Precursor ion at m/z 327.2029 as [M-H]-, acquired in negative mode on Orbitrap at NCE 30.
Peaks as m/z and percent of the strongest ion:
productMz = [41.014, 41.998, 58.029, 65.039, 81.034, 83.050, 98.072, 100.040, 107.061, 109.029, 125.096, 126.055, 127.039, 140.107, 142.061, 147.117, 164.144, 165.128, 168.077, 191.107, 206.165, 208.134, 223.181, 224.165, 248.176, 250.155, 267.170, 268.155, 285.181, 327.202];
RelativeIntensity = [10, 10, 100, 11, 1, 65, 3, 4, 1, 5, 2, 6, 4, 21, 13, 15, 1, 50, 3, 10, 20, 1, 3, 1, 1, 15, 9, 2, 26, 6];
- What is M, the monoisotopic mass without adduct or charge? 328.2111
- Looking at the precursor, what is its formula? C15H27N4O4-
- For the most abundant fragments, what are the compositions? 250.155 C13H20N3O2-; 206.165 C12H20N3-; 191.107 C12H15O2-; 165.128 C11H17O-; 142.061 C5H8N3O2-; 140.107 C8H14NO-; 83.050 C5H7O-; 58.029 C2H4NO-
- Neutral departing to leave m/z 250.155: C2H7NO2
- Write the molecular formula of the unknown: C15H28N4O4
- From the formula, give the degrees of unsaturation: 4
- Ontology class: Carboxylic acids and derivatives / Amino acids, peptides, and analogues
- Functional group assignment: carboxylic acid; amide; alcohol; guanidine
- Canonical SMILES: CCC(CC)C(NC(C)=O)C1C(N=C(N)N)CC(C(=O)O)C1O
- Assigned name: Peramivir
